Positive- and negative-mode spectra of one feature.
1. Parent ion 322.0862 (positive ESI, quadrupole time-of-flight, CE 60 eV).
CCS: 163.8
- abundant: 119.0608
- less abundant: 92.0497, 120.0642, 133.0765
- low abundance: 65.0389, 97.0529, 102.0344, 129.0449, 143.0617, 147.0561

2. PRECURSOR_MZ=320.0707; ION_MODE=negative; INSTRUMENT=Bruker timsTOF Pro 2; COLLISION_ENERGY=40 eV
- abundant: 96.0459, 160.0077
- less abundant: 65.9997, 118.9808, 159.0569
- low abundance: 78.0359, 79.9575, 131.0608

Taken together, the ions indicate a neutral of 321.0789 from 322.0862 as [M+H]+, 321.0780 from 320.0707 as [M-H]-.
Question: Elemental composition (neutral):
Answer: C14H15N3O4S
Question: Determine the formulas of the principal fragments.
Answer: from the [M+H]+ precursor, 133.0765 C8H9N2+; 129.0449 C8H5N2+; 119.0608 C7H7N2+; 102.0344 C7H4N+; 92.0497 C6H6N+
Question: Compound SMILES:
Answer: Cc1noc(C)c1S(=O)(=O)N1c2ccccc2NC(=O)C1C
